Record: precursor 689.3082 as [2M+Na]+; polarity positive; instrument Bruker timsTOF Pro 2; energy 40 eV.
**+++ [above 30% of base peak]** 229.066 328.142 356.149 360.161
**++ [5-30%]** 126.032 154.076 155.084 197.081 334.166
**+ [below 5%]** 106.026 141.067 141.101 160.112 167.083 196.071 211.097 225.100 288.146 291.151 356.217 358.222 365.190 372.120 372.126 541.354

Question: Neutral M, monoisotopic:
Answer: 333.1590
Question: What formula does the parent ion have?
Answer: C38H38N10NaO2+
Question: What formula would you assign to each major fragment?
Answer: 356.149 C19H19N5NaO+
Question: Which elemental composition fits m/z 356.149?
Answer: C19H19N5NaO+
Question: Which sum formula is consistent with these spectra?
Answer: C19H19N5O
Question: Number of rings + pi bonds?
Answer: 13
Question: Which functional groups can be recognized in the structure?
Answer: amide, benzene ring
Question: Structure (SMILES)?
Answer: CC1(c2ccccc2)CN(C(=O)Cn2nnnc2-c2ccccc2)C1
